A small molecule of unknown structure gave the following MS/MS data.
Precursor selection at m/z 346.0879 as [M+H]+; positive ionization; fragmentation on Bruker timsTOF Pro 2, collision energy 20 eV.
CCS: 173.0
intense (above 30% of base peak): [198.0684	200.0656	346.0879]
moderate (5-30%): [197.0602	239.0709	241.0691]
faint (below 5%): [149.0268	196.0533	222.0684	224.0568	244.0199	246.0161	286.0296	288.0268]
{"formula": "C15H20ClNO4S", "smiles": "N1(C(=O)CS(=O)(=O)C(C)C)CCCc2c(Cl)ccc(OC)c21"}
